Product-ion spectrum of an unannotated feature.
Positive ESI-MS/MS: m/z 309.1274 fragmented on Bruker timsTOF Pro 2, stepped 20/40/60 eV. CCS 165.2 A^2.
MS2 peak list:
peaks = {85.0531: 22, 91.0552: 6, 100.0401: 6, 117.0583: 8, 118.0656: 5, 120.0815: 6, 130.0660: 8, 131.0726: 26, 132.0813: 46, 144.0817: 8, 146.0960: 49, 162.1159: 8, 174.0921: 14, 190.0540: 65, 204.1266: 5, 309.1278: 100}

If [M+H]+ is correct, the neutral compound is 309.1274 - 1.0073 = 308.1201 Da.
Of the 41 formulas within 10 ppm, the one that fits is C15H20N2O3S (+2.1 ppm, RDBE 7).
Here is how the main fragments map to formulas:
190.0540 C7H12NO3S+, loss of C8H9N
146.0960 C10H12N+, loss of C5H9NO3S
132.0813 C9H10N+, loss of C6H11NO3S
131.0726 C9H9N+, loss of C6H12NO3S
85.0531 C4H7NO+, loss of C11H14NO2S
Annotation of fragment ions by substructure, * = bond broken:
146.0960 *CCN(C)c1ccccc1C*
Identified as CN1CCN(C(=O)CS(=O)(=O)C2CC2)Cc2ccccc21 (molecular formula C15H20N2O3S).
